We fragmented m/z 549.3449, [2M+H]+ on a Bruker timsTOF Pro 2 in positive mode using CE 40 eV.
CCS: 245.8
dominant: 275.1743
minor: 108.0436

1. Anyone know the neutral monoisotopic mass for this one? 274.1681
2. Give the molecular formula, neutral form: C16H22N2O2
3. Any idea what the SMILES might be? CC1(C)CN(C(=O)c2cccnc2)CC2(CCCC2)O1
